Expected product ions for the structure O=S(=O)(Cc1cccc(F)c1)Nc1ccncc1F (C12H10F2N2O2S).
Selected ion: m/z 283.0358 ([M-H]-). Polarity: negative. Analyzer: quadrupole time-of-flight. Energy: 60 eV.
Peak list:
63.0112 2
65.0147 28
75.0242 3
89.0146 54
90.0224 12
91.0297 4
95.0297 3
109.0208 10
110.0289 100
Ion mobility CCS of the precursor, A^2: 155.2
